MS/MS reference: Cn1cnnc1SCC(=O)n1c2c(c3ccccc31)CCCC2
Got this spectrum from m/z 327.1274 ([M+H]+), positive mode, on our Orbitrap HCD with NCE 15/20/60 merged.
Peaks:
55.0288 15
128.0273 33 C4H6N3S+
130.0647 3 C9H8N+
156.0223 100 C5H6N3OS+
168.0806 2 C12H10N+
170.0962 6 C12H12N+
172.1120 10 C12H14N+
184.1118 4 C13H14N+
327.1243 6
